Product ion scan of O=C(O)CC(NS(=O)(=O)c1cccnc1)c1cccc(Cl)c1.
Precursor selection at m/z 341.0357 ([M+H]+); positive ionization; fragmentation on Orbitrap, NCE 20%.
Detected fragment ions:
341.0354 [43], 281.0149 [12], 198.0316 [9], 183.0208 [7], 159.0222 [100], 144.0113 [2], 141.0101 [51], 43.0179 [11]
